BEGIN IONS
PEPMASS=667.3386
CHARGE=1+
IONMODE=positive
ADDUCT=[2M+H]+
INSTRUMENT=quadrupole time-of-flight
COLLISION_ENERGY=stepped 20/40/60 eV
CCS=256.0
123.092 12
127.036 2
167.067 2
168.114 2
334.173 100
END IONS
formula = C18H21F2N3O
fragments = 334.173 C18H22F2N3O+
smiles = Cc1n[nH]c(C)c1C(C)C(=O)NCC1(c2c(F)cccc2F)CC1
